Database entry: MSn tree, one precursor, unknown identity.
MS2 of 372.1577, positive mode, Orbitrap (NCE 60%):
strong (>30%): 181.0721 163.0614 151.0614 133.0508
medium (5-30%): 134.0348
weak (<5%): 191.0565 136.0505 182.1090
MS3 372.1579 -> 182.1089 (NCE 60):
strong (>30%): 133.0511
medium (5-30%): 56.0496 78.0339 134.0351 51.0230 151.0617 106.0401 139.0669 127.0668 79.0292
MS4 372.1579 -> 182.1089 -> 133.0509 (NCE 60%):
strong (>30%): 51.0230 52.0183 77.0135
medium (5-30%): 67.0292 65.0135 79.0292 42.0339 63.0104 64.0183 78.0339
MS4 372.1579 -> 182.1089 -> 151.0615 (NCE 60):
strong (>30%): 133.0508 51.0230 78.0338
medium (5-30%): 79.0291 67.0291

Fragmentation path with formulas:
C17H19FN7O2+ -(C8H6N4O2)-> C9H13FN3+
Q: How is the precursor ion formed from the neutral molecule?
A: [M+H]+
Q: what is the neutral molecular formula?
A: C17H18FN7O2
Q: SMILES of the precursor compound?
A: Cn1ncc2c(=O)n(CC(=O)N3CCN(c4cncc(F)c4)CC3)cnc21
